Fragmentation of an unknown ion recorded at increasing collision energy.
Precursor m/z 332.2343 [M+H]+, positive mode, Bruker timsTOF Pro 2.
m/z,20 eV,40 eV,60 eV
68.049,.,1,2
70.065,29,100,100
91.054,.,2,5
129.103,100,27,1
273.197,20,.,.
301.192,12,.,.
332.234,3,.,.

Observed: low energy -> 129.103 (C6H13N2O+) base peak; high energy -> 70.065 (C4H8N+) base peak.
FRAGMENTS: 301.192 C18H25N2O2+, 273.197 C17H25N2O+, 129.103 C6H13N2O+, 70.065 C4H8N+
FORMULA: C19H29N3O2
SMILES: CNC(=O)C1CCCN1C(=O)NCC(Cc1ccccc1)C(C)C
NAME: N1-(2-benzyl-3-methylbutyl)-N2-methylpyrrolidine-1,2-dicarboxamide
